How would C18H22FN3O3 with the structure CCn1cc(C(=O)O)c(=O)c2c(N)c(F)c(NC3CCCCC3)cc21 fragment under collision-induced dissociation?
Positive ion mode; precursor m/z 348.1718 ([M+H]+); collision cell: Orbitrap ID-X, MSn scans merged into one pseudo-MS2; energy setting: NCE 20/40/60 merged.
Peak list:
* 125.0509[24]
* 136.0431[16]
* 137.0509[39]
* 163.0540[15]
* 164.0618[18]
* 219.0440[41]
* 220.0518[79]
* 237.0545[20]
* 238.0622[21]
* 258.0671[17]
* 330.1616[42]
* 348.1723[100]
